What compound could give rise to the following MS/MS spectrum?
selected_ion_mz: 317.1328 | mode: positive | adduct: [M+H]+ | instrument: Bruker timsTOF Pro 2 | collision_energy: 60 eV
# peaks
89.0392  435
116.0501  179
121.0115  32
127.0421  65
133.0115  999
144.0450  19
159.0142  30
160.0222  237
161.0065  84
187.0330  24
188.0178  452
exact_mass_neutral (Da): 316.1245
Which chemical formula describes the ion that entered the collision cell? C17H21N2O2S+
Interpreted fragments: 188.0178 C10H6NOS+, 160.0222 C9H6NS+
What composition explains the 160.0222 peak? C9H6NS+
For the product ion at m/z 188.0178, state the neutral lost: C7H15NO
Formula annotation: C17H20N2O2S
Sum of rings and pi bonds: 9
State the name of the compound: 4-[3-(2-methoxyethyl)-3-methylazetidine-1-carbonyl]-5-phenyl-1,3-thiazole
Resolved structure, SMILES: COCCC1(C)CN(C(=O)c2ncsc2-c2ccccc2)C1
